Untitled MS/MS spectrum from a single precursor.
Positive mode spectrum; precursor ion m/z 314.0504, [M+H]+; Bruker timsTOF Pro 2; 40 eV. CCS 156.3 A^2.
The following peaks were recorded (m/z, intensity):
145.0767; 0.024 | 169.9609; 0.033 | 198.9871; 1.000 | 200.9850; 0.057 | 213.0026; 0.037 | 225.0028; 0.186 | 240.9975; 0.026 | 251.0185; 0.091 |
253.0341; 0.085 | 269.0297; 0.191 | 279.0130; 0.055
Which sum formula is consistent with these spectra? C12H16BrN3O2. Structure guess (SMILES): Cc1cnc(N2CCCC(O)(C(N)=O)C2)c(Br)c1.
